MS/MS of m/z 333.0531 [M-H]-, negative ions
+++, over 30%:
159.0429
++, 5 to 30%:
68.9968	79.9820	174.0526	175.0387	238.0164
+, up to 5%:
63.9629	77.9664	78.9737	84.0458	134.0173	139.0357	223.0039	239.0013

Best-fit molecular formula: C13H13F3N2O3S. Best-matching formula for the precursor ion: C13H12F3N2O3S-. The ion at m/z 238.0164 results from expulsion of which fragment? C5H5NO. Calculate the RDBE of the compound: 7. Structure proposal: Cc1noc(NS(=O)(=O)c2ccc(CC(F)(F)F)cc2)c1C. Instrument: Bruker timsTOF Pro 2. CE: 60 eV. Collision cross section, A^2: 172.8.
